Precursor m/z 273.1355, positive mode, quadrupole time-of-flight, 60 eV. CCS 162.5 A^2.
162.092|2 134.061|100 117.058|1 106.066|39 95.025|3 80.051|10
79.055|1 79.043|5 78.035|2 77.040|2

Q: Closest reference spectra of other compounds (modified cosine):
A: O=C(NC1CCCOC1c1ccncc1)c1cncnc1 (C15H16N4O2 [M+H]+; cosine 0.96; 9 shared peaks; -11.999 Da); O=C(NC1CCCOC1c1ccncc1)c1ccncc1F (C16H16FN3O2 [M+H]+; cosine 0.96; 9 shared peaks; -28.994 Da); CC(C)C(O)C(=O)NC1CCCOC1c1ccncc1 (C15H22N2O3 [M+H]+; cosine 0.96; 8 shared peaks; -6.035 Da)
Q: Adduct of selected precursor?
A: [M+H]+
Q: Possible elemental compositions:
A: C14H16N4O2 (+3.3 ppm), C14H24OS2 (+5.0 ppm), C9H22FN2O4P (-7.0 ppm), C13H20O6 (+8.2 ppm), C11H20N4O2S (-9.1 ppm); 19 CHNOPSFCl formulas within 10 ppm
Q: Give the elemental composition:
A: C14H16N4O2
Q: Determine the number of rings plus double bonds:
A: 9
Q: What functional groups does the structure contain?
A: amide; pyridine; pyrazole
Q: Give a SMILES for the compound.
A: c1cc(C(=O)NC2CCCOC2c2ccncc2)n[nH]1
